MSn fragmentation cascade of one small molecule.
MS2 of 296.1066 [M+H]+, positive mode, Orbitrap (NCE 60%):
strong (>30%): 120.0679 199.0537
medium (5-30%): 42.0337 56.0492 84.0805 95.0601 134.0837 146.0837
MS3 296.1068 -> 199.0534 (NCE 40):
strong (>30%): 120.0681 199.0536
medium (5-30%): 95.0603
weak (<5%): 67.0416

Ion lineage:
C13H18N3O3S+ -(C5H7NO)-> C8H11N2O2S+
1. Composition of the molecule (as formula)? C13H17N3O3S
2. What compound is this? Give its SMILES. CS(=O)(=O)c1ccc(N2CCN(C3CC3)C(=O)C2)nc1
3. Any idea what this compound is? 1-cyclopropyl-4-(5-methanesulfonylpyridin-2-yl)piperazin-2-one
